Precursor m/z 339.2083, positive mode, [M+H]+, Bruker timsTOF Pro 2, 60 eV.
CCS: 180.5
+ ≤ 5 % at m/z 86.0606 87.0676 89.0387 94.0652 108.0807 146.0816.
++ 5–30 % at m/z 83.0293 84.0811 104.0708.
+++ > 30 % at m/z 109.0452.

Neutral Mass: 338.2006
Precursor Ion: C18H28FN2O3+
Diagnostic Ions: 109.0452 = fluorobenzyl
Formula: C18H27FN2O3
Smiles: CN(C)C(=O)COCC1CN(Cc2cccc(F)c2)CC(C)(C)O1
Name: 2-({4-[(3-fluorophenyl)methyl]-6,6-dimethylmorpholin-2-yl}methoxy)-N,N-dimethylacetamide
